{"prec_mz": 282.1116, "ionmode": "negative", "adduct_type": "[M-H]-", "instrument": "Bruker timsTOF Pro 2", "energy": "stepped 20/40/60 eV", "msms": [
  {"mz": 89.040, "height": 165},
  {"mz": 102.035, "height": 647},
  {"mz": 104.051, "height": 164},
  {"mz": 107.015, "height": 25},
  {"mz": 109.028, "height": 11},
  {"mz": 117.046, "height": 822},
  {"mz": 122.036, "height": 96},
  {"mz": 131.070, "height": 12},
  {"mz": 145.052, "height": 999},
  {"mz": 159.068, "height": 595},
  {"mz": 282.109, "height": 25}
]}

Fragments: 159.068 C8H7N4-; 145.052 C7H5N4-; 122.036 C5H4N3O-
Formula: C13H13N7O
Name: N-(1-methyl-1H-pyrazol-4-yl)-2-(5-phenyl-2H-1,2,3,4-tetrazol-2-yl)acetamide
Smiles: Cn1cc(NC(=O)Cn2nnc(-c3ccccc3)n2)cn1
